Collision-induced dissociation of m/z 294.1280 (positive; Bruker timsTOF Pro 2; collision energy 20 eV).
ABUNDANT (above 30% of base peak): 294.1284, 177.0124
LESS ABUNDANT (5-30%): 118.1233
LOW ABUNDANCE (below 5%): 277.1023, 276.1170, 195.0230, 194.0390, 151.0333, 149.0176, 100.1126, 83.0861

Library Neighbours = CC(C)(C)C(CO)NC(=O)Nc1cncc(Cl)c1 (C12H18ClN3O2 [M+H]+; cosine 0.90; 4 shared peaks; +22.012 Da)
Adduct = [M+H]+
Candidate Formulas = C19H16FNO (-3.0 ppm), C14H19N3O2S (+3.2 ppm), C16H17F2NO2 (-6.9 ppm), C11H23N3O2S2 (-8.3 ppm); 28 CHNOPSFCl formulas within 10 ppm
Formula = C14H19N3O2S
Smiles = CC(C)C(CCO)NC(=O)c1sc2ncccc2c1N
Name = 3-amino-N-(1-hydroxy-4-methylpentan-3-yl)thieno[2,3-b]pyridine-2-carboxamide
